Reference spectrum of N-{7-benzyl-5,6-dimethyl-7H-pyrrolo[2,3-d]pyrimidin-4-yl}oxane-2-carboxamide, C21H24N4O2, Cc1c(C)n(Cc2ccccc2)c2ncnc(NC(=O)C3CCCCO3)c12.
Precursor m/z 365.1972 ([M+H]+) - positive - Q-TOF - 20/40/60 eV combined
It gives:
strong (>30%): 365.1988 [C21H25N4O2+] 253.1457 [C15H17N4+]
medium (5-30%): 91.0547 [C7H7+] 162.0903 161.0826 [C8H9N4+] 279.1245 [C16H15N4O+] 85.0653 [C5H9O+]
weak (<5%): 147.0672
CCS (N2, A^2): 191.5
